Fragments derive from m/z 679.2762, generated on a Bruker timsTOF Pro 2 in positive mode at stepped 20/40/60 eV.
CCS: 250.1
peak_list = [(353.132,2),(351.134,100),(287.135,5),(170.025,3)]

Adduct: [2M+Na]+
Neutral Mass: 328.1432
Formula: C13H23F3N2O2S
Precursor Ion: C26H46F6N4NaO4S2+
